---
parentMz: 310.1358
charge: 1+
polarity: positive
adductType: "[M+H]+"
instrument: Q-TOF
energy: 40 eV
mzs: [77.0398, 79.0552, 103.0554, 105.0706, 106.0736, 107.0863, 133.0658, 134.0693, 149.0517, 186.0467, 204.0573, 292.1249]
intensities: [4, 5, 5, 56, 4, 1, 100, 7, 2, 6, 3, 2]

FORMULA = C18H16FN3O
RDBE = 12
GROUPS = amide, benzene ring, pyrazole, aryl fluoride
SMILES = Cc1ccc(C(=O)Nc2c[nH]nc2-c2ccccc2F)c(C)c1
